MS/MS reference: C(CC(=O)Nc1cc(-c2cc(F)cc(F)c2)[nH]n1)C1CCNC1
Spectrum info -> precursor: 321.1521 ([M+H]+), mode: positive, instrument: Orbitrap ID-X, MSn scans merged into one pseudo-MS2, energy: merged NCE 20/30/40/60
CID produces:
55.0542 = 3 [C4H7+]; 67.0416 = 9 [C4H5N+]; 68.0494 = 5 [C4H6N+]; 69.0572 = 4 [C4H7N+]; 80.0494 = 4 [C5H6N+]; 82.0650 = 100 [C5H8N+]; 126.0913 = 78 [C7H12NO+]; 127.0353 = 4; 154.0462 = 4; 179.0416 = 3 [C9H5F2N2+]; 196.0681 = 33 [C9H8F2N3+]; 321.1522 = 32 [C16H19F2N4O+]
